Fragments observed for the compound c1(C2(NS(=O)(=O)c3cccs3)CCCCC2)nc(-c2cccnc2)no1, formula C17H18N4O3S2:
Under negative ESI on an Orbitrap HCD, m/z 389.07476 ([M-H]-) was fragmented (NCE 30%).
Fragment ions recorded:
{"peaks": [[41.99802, 100], [61.98782, 25], [63.96192, 9, "O2S-"], [174.95577, 6], [178.06882, 3], [242.03166, 71, "C10H12NO2S2-"]]}
